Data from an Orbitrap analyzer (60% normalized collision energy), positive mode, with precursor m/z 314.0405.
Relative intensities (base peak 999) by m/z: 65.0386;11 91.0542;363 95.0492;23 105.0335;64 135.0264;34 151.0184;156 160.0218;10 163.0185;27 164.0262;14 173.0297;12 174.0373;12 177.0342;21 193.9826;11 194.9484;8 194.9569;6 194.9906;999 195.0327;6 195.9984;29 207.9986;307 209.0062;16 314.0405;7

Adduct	[M+H]+
Neutral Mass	313.0328
Diagnostic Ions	105.0335 = benzoyl
Formula	C17H12ClNOS
Rdbe	12
Groups	ketone, thioether, benzene ring, pyridine, aryl chloride
Smiles	O=C(CSc1ccnc2cc(Cl)ccc12)c1ccccc1
